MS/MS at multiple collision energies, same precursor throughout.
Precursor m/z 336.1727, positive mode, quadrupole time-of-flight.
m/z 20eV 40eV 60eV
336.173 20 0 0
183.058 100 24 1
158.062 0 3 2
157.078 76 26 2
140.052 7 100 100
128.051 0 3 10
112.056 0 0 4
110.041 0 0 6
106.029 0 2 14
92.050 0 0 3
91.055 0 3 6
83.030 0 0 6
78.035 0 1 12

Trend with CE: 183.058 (C8H8FN2O2+) dominant early, 140.052 (C7H7FNO+) dominant late.
Adduct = [M+H]+
Fragments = 183.058 C8H8FN2O2+, 157.078 C7H10FN2O+, 140.052 C7H7FNO+, 128.051 C6H7FNO+
Formula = C17H22FN3O3
Smiles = COc1ccnc(CNC(=O)NCC23CC2COC32CCC2)c1F
